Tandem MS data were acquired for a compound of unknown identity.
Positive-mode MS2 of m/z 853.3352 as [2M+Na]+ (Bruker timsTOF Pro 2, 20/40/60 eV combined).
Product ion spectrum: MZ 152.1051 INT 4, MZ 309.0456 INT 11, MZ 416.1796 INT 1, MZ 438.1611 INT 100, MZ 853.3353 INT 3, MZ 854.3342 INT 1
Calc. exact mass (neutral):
415.1719
Which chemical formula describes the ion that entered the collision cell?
C38H48F6N6NaO8+
Q: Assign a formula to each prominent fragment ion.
438.1611 C19H24F3N3NaO4+, 152.1051 C7H15NNaO+
Neutral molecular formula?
C19H24F3N3O4
Elucidated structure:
CCOC1CC(N(C)C(=O)NC2CCN(c3cccc(OC(F)(F)F)c3)C2=O)C1
Compound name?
3-(3-ethoxycyclobutyl)-3-methyl-1-{2-oxo-1-[3-(trifluoromethoxy)phenyl]pyrrolidin-3-yl}urea
